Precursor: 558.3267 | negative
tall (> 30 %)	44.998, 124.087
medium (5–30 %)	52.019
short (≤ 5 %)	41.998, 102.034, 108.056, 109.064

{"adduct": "[M+HCOO]-", "formula": "C29H41F2N5O", "fragments": "52.019 C3H2N-", "class": "Alkaloids and derivatives > Tropane alkaloids", "name": "Maraviroc", "smiles": "Cc1nnc(C(C)C)n1C1CC2CCC(C1)N2CCC(NC(=O)C1CCC(F)(F)CC1)c1ccccc1", "instrument": "Orbitrap ID-X", "collision_energy": "NCE 60%"}
